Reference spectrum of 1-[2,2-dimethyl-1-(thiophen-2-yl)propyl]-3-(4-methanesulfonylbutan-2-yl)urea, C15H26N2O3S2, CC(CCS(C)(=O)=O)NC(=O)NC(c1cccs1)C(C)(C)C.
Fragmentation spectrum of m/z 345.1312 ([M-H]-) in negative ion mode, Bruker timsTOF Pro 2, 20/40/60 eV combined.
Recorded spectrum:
78.985 100 CH3O2S-
82.996 9 C4H3S-
345.130 9 C15H25N2O3S2-
63.961 8 O2S-
176.038 5 C6H10NO3S-
168.082 4
Collision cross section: 181.1
